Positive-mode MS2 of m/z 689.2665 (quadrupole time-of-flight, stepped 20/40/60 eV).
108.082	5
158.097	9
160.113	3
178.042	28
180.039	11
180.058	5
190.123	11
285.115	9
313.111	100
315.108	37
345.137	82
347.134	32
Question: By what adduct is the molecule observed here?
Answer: [2M+H]+
Question: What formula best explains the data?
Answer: C19H21ClN2O2
Question: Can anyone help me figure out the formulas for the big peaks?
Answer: 345.137 C19H22ClN2O2+, 313.111 C18H18ClN2O+, 285.115 C17H18ClN2+, 190.123 C12H16NO+, 180.058 C10H11ClN+, 178.042 C10H9ClN+, 158.097 C11H12N+, 108.082 C7H10N+
Question: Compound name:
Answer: 1-(2-chlorophenyl)-3-{[3-(methoxymethyl)phenyl]amino}piperidin-2-one
Question: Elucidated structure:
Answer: c1c(COC)cccc1NC1CCCN(c2ccccc2Cl)C1=O
